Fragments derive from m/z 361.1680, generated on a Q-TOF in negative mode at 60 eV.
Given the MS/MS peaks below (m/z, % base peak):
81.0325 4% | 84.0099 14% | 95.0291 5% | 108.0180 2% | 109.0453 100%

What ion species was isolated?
[M-H]-
What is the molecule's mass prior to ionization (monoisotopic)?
362.1754
Which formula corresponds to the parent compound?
C18H23FN4O3
MS2 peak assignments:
109.0453 C7H6F-, 95.0291 C6H4F-
Degree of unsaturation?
9
Groups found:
alcohol; urea; benzene ring; pyrazole; aryl fluoride
Annotated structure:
O=C(NCC(O)Cc1cccc(F)c1)Nc1cnn(CC2CCCO2)c1
